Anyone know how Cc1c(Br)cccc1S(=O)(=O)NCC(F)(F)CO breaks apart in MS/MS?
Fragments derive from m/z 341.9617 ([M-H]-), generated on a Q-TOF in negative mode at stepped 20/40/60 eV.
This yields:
> 341.961, 100
> 321.956, 28
> 247.939, 12
> 232.928, 44
> 78.920, 47
Ion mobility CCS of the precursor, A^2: 158.5
